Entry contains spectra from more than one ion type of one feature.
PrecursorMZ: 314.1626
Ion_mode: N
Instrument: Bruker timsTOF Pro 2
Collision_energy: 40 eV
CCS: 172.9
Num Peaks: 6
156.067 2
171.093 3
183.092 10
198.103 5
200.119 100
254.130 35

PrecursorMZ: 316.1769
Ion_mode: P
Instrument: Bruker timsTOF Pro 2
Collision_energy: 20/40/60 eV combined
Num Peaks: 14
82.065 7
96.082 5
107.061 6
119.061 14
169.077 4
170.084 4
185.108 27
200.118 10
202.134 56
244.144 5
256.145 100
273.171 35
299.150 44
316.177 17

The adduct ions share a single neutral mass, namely 315.1699 from 314.1626 as [M-H]-; 315.1696 from 316.1769 as [M+H]+.
formula: C16H21N5O2
fragments: from the [M+H]+ precursor, 299.150 C16H19N4O2+; 273.171 C15H21N4O+; 256.145 C15H18N3O+; 202.134 C12H16N3+; 185.108 C12H13N2+
smiles: NC(=O)NCCC(=O)N1CCC(c2nc3ccccc3[nH]2)CC1
